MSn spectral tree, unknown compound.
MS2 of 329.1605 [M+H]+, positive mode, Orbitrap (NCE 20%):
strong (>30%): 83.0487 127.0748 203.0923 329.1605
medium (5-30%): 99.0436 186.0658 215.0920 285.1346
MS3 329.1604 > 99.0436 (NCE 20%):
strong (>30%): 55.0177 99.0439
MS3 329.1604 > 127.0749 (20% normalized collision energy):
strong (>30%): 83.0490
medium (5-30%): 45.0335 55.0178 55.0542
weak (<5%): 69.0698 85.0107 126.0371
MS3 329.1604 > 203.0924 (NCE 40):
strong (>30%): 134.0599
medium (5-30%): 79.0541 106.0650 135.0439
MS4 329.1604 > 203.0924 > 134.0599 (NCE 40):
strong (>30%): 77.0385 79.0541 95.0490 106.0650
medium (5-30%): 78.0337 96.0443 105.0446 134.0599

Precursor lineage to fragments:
C17H21N4O3+ -(C12H14N4O)-> C5H7O2+
C17H21N4O3+ -(C10H10N4O)-> C7H11O2+
C17H21N4O3+ -(C7H10O2)-> C10H11N4O+ -(C2H3N3)-> C8H8NO+
Formula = C17H20N4O3
Smiles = O=C(c1cccc(Cn2cncn2)c1)N1CCC2(CC1)OCCO2
Name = 8-{3-[(1H-1,2,4-TRIAZOL-1-YL)METHYL]BENZOYL}-1,4-DIOXA-8-AZASPIRO[4.5]DECANE
